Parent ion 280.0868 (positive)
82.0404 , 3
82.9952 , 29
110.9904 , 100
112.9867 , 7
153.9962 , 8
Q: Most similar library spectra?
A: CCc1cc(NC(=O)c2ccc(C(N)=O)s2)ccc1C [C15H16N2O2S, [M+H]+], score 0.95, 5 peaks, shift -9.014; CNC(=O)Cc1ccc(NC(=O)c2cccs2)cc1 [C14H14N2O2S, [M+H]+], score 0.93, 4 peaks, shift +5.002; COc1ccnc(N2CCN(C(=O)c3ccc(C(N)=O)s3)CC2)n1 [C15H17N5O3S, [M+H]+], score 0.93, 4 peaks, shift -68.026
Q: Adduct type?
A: [M+H]+
Q: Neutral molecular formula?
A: C11H13N5O2S
Q: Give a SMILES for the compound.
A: CCn1ncnc1CNC(=O)c1ccc(C(N)=O)s1
Q: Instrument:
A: Bruker timsTOF Pro 2
Q: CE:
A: 60 eV
Q: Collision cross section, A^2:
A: 166.2
